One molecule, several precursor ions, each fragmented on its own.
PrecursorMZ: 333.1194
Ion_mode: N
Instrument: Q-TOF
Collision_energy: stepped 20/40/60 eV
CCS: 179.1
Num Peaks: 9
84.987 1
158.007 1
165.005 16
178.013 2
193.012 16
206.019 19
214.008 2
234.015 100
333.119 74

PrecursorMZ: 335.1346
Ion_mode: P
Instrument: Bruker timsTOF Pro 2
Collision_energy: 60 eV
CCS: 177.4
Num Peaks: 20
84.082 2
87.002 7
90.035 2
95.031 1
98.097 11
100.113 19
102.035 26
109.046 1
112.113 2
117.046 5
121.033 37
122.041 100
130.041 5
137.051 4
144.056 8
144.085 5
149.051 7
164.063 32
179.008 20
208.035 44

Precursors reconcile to 334.1267 from 333.1194 as [M-H]-; 334.1273 from 335.1346 as [M+H]+.
{"formula": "C16H19FN4OS", "fragments": "from the [M+H]+ precursor, 208.035 C9H7FN3S+; 179.008 C8H4FN2S+; 164.063 C8H7FN3+; 100.113 C6H14N+; 98.097 C6H12N+", "name": "1-(azepan-1-yl)-2-{[5-(2-fluorophenyl)-4H-1,2,4-triazol-3-yl]sulfanyl}ethan-1-one", "smiles": "O=C(CSc1nnc(-c2ccccc2F)[nH]1)N1CCCCCC1"}
